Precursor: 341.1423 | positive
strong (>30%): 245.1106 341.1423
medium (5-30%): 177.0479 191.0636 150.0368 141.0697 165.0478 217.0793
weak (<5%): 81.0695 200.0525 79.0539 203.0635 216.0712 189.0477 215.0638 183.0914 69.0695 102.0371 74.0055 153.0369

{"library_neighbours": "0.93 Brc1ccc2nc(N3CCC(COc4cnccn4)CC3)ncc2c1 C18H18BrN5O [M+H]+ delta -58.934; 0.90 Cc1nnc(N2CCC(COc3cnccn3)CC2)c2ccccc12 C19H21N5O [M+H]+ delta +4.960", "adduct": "[M+H]+", "neutral_mass": "340.1358", "formula": "C18H20N4OS", "fragments": "245.1106 C14H17N2S+, 191.0636 C10H11N2S+, 177.0479 C9H9N2S+", "groups": "benzene ring, piperidine, thiazole", "smiles": "Cc1ccc2nc(N3CCC(COc4cnccn4)CC3)sc2c1", "instrument": "Orbitrap ID-X", "collision_energy": "NCE 20/30/60 merged"}
